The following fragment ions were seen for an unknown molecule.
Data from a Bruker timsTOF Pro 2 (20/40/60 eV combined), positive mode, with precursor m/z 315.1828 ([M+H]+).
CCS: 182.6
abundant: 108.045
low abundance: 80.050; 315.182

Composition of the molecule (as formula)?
C17H22N4O2
Name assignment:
4-(3-cyclobutyl-1,2,4-oxadiazol-5-yl)-1-(1-methyl-1H-pyrrole-3-carbonyl)piperidine
SMILES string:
Cn1ccc(C(=O)N2CCC(c3nc(C4CCC4)no3)CC2)c1
